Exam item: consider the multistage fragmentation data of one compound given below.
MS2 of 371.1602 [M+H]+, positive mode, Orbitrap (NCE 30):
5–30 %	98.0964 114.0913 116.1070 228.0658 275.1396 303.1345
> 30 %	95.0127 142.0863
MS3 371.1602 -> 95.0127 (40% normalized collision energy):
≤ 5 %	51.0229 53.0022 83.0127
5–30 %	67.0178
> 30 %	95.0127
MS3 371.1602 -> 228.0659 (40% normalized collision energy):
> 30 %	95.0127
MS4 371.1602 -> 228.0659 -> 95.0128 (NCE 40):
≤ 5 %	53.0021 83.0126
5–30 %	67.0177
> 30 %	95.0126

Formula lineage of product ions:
C20H23N2O5+ -(C15H20N2O3)-> C5H3O2+
C20H23N2O5+ -(C7H13NO2)-> C13H10NO3+ -(C8H7NO)-> C5H3O2+
FORMULA	C20H22N2O5
SMILES	CC1CN(C(=O)C2CN(C(=O)c3ccco3)c3ccccc3O2)CC(C)O1
